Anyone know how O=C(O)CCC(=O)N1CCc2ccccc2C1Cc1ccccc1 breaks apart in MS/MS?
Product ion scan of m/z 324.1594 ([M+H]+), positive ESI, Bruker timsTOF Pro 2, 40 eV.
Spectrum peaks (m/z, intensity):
91.0550 100
105.0707 13
127.0553 2
128.0624 8
129.0707 61
132.0816 8
178.0784 8
179.0859 8
186.0925 7
192.0936 6
205.1012 6
207.1173 23
Ion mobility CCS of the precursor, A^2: 172.2
